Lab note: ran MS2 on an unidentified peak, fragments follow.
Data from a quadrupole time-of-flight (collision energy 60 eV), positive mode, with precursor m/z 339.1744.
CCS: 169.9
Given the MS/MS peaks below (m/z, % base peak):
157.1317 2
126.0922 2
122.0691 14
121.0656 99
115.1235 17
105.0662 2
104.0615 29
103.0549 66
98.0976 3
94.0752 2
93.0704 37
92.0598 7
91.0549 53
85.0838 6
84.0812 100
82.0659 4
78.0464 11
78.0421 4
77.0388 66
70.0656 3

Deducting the [M+H]+ adduct from the precursor gives 339.1744 - 1.0073 = 338.1671 Da.
Of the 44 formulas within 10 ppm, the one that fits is C17H26N2O3S (+2.1 ppm, RDBE 6).
Top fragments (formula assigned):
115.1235 C6H15N2+, loss of C11H12O3S
103.0549 C8H7+, loss of C9H20N2O3S
93.0704 C7H9+, loss of C10H18N2O3S
91.0549 C7H7+, loss of C10H20N2O3S; benzyl/tropylium
84.0812 C5H10N+, loss of C12H17NO3S
78.0464 C6H6+, loss of C11H21N2O3S
77.0388 C6H5+, loss of C11H22N2O3S; phenyl
Give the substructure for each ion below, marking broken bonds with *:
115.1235 *N(C)CC1CCN(*)C1
103.0549 *c1ccc(C(*)C)cc1
84.0812 *CC1CCN(*)C1
78.0464 *c1ccc(*)cc1
All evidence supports C17H26N2O3S with the connectivity C(C)(=O)N1CCC(CN(C)C(C)c2ccc(S(C)(=O)=O)cc2)C1.
